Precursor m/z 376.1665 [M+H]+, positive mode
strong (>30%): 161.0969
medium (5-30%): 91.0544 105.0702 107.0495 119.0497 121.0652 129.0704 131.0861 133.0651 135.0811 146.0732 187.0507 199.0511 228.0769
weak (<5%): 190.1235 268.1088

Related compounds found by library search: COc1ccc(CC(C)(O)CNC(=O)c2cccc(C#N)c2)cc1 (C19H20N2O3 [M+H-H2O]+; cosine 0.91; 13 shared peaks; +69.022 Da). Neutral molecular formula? C22H21N3O3. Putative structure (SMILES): COc1ccc(C2CCCN2Cc2nc3c(oc4ccccc43)c(=O)[nH]2)cc1. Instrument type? Bruker timsTOF Pro 2. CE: 40 eV. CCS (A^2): 187.8.
